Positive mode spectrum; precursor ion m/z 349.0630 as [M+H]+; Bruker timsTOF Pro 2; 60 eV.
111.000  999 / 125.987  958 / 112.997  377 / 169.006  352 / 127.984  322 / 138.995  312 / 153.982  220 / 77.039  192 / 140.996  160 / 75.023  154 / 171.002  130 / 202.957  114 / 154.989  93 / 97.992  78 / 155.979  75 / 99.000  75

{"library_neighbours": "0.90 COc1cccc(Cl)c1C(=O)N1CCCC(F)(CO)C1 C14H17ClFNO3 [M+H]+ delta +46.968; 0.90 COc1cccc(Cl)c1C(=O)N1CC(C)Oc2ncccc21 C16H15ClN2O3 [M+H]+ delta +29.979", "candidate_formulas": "C13H17ClN2O5S (+3.0 ppm), C17H11F3N2OS (+3.7 ppm), C22H8N2O3 (+6.4 ppm), C13H18FN2O2PS2 (+7.4 ppm), C9H10F6N6S (-9.9 ppm); 132 CHNOPSFCl formulas within 10 ppm", "formula": "C13H17ClN2O5S", "fragments": "202.957 C7H4ClO3S+; 154.989 C7H4ClO2+; 138.995 C7H4ClO+; 111.000 C6H4Cl+; 77.039 C6H5+; 75.023 C6H3+", "diagnostic_ions": "77.039 = phenyl", "smiles": "COC(=O)c1ccc(Cl)cc1S(=O)(=O)N(C)CC(=O)N(C)C"}
